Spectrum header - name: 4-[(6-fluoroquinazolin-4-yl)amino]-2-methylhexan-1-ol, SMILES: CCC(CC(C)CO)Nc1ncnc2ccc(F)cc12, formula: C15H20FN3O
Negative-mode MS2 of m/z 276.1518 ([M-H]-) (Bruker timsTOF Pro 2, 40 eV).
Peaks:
Mass | 162.0474 | 135.0364 | 188.0623 | 160.0299 | 161.0517 | 276.1498 | 274.1371
height | 1.000 | 0.278 | 0.163 | 0.064 | 0.051 | 0.025 | 0.023
ann | C8H5FN3- | - | C10H7FN3- | C8H3FN3- | C9H6FN2- | C15H19FN3O- | -
CCS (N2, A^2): 165.0
